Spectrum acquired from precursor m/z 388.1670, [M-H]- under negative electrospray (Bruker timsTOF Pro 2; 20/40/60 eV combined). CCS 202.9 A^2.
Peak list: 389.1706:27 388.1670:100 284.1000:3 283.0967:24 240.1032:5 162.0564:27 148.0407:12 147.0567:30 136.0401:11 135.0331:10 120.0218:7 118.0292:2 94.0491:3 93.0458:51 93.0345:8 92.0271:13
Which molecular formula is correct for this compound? C23H23N3O3. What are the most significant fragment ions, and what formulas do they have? 162.0564 C9H8NO2-; 147.0567 C8H7N2O-; 93.0458 C5H5N2-. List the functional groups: amide, benzene ring, pyridine. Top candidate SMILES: CC(Oc1ccc(C(=O)NCCC(=O)Nc2cccnc2)cc1)c1ccccc1.
